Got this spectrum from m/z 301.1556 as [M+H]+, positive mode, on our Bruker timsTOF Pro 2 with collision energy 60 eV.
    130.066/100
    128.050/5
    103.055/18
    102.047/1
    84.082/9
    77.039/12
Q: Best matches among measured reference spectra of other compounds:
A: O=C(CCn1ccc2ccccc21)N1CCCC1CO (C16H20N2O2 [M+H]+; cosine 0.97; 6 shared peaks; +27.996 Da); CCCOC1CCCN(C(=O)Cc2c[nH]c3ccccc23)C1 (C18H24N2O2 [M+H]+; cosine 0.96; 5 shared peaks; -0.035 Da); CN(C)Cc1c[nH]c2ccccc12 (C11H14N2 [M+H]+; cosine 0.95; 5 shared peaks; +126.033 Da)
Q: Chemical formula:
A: C17H20N2O3
Q: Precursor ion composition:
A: C17H21N2O3+
Q: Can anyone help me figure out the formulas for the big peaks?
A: 130.066 C9H8N+, 128.050 C9H6N+, 84.082 C5H10N+, 77.039 C6H5+
Q: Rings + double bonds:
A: 9
Q: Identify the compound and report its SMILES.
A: COC(=O)C(C)N(C(=O)Cc1c[nH]c2ccccc12)C1CC1
